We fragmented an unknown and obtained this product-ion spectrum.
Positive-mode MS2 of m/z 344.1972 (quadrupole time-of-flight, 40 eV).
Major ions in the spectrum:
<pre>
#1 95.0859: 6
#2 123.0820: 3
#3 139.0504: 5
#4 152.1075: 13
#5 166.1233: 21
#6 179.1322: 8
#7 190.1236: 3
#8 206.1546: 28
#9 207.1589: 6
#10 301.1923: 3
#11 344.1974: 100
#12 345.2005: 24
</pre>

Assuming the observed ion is [M+H-CH3OH]+, M is 344.1972 + 31.0189 = 375.2161 Da.
My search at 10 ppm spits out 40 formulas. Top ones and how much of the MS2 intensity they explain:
C20H29N3O4 +0.9 ppm, 80%
C17H30FN3O5 -2.2 ppm, 80%
C14H30N7O3P +3.6 ppm, 80%
Result: C20H29N3O4 (+0.9 ppm, RDBE 8). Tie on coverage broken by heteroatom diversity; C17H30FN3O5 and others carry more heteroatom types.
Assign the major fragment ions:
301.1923 C18H25N2O2+, loss of isocyanic acid (CHNO)
206.1546 C13H20NO+, loss of C6H6N2O2
179.1322 C11H17NO+, loss of C8H9N2O2
166.1233 C10H16NO+, loss of C9H10N2O2
152.1075 C9H14NO+, loss of C10H12N2O2
139.0504 C6H7N2O2+, loss of C13H19NO
95.0859 C7H11+, loss of C12H15N3O3
So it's COCCC1(C(=O)N2CCC(Oc3ccnc(C(N)=O)c3)CC2)CCCC1, which fits C20H29N3O4.
